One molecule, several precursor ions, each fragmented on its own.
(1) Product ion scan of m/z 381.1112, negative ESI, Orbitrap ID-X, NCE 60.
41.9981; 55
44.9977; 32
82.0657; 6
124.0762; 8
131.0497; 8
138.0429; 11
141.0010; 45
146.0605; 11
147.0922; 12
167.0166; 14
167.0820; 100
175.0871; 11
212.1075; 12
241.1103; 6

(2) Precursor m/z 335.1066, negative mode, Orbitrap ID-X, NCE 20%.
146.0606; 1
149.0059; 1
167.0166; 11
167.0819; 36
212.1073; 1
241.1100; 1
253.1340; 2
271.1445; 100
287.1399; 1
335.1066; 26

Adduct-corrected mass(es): 336.1130 from 381.1112 as [M+HCOO]-; 336.1139 from 335.1066 as [M-H]-.
FORMULA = C16H20N2O4S
FRAGMENTS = from the [M+HCOO]- precursor, 167.0820 C8H11N2O2-, 167.0166 C8H7O2S-, 147.0922 C9H11N2-, 141.0010 C6H5O2S-, 41.9981 CNO-
SMILES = c1cccc2c1S(=O)(=O)C(C(=O)NC1(C(=O)NC)CCCC1)C2
